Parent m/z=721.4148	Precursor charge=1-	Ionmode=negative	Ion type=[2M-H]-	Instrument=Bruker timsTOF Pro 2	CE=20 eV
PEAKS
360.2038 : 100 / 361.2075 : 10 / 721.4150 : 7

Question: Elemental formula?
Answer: C18H27N5O3
Question: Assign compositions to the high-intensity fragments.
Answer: 360.2038 C18H26N5O3-
